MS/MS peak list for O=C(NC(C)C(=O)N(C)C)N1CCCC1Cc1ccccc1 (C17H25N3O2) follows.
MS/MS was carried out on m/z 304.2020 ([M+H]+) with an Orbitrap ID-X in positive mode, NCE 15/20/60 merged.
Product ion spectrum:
minor (below 5%)	160.1122 [C11H14N+], 145.1013 [C11H13+], 143.0856 [C11H11+]
intermediate (5-30%)	170.0967 [C12H12N+], 117.0700 [C9H9+], 70.0652 [C4H8N+]
dominant (above 30% of base peak)	259.1444 [C15H19N2O2+], 231.1496 [C14H19N2O+], 188.1072 [C12H14NO+], 91.0543 [C7H7+]
